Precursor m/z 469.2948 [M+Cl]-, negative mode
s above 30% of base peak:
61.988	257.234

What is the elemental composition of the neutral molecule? C24H42N4O3. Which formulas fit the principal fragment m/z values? 257.234 C13H29N4O-. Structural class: Carboxylic acids and derivatives / Amino acids, peptides, and analogues. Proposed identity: Philanthotoxin-74. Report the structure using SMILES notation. CCCC(=O)NC(Cc1ccc(O)cc1)C(=O)NCCCCCCCNCCCCN. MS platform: Orbitrap ID-X. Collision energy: NCE 60%.
